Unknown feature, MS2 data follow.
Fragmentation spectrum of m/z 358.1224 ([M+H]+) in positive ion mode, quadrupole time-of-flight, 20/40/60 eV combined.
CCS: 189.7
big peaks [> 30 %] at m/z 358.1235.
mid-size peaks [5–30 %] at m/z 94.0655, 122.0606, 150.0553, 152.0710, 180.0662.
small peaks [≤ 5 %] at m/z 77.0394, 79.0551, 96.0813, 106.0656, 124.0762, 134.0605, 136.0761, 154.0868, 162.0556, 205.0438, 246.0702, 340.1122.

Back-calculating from [M+H]+, 358.1224 - 1.0073 yields a neutral mass of 357.1151 Da.
Formula: C18H19N3O3S, +1.2 ppm, RDBE 11 (one of 85 candidates at 10 ppm).
With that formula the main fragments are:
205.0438 C10H9N2OS+, loss of C8H11NO2
180.0662 C9H10NO3+, loss of C9H10N2S
152.0710 C8H10NO2+, loss of C10H10N2OS
150.0553 C8H8NO2+, loss of C10H12N2OS
122.0606 C7H8NO+, loss of C11H12N2O2S
106.0656 C7H8N+, loss of C11H12N2O3S
94.0655 C6H8N+, loss of C12H12N2O3S
Bond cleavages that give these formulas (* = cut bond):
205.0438 *C(=O)Nc1nc2c(C)cc(C)cc2s1
180.0662 *C(=O)c1coc(C2CCOCC2)n1
152.0710 *c1coc(C2CCOCC2)n1
150.0553 *c1coc(C2CCOCC2)n1
Structure: Cc1cc(C)c2nc(NC(=O)c3coc(C4CCOCC4)n3)sc2c1 (C18H19N3O3S).
